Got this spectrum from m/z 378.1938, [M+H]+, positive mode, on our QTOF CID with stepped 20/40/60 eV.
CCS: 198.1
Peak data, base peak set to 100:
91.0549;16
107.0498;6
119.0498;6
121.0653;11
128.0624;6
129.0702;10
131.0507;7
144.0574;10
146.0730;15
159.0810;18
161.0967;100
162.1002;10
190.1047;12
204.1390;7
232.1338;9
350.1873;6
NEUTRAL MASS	377.1852
PRECURSOR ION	C21H24N5O2+
FRAGMENTS	232.1338 C14H18NO2+; 161.0967 C11H13O+; 159.0810 C11H11O+; 144.0574 C8H6N3+; 131.0507 C9H7O+; 129.0702 C10H9+; 121.0653 C8H9O+; 91.0549 C7H7+
DIAGNOSTIC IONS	91.0549 = benzyl/tropylium
FORMULA	C21H23N5O2
RDBE	13
GROUPS	amide, methoxy, benzene ring
SMILES	COc1cccc(C2CC(N(C)C(=O)Cn3nnc(-c4ccccc4)n3)C2)c1
